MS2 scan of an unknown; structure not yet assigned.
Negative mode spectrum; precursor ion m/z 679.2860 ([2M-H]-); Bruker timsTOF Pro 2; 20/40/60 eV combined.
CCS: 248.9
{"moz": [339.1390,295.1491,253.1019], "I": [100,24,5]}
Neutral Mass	340.1457
Precursor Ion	C32H47N4O8S2-
Fragments	253.1019 C12H17N2O2S-
Formula	C16H24N2O4S
Rdbe	6
Groups	carboxylic acid, tertiary amine, sulfonamide, benzene ring, piperidine
Smiles	CCCS(=O)(=O)NC1CCN(Cc2ccccc2C(=O)O)CC1
